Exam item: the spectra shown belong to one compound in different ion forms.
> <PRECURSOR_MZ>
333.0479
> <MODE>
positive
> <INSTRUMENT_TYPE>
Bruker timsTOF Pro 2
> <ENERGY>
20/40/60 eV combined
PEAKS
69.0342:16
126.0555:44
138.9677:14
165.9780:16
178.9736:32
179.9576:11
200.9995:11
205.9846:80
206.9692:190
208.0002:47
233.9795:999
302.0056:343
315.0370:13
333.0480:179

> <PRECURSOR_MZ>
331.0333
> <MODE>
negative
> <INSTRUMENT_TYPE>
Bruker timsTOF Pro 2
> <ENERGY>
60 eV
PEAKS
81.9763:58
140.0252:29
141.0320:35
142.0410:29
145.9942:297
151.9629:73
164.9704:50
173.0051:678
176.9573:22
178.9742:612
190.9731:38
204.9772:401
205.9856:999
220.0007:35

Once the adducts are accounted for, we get 332.0406 from 333.0479 as [M+H]+; 332.0406 from 331.0333 as [M-H]-.
FORMULA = C14H12N4O2S2
FRAGMENTS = from the [M-H]- precursor, 220.0007 C9H6N3S2-; 205.9856 C8H4N3S2-; 190.9731 C8H3N2S2-
SMILES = CNC(=O)C1(C(=O)Nc2nc3ccc4scnc4c3s2)CC1
